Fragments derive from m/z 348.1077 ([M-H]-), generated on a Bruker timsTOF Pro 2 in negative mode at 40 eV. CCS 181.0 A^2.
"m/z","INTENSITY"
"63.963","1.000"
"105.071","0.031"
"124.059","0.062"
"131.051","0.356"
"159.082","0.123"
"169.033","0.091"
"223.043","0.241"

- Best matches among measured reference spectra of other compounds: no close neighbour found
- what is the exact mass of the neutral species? 349.1148
- What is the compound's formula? C18H20FNO3S
- Write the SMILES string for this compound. Cc1cccc(CS(=O)(=O)CCC(=O)Nc2cc(C)ccc2F)c1
